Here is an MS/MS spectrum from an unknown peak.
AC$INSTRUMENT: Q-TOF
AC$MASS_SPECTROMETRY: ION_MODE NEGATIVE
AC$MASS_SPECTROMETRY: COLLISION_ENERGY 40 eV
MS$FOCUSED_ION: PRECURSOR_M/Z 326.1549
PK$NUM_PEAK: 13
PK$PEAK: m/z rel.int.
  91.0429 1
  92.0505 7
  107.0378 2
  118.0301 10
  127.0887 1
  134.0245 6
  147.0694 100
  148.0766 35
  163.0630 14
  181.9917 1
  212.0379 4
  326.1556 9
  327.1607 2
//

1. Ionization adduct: [M-H]-
2. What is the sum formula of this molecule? C15H25N3O3S
3. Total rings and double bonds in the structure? 5
4. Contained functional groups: amide, tertiary amine, sulfonamide, benzene ring
5. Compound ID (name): N-(4-{[2-(diethylamino)ethyl]sulfamoyl}phenyl)propanamide
6. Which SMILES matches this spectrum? CCC(=O)Nc1ccc(S(=O)(=O)NCCN(CC)CC)cc1
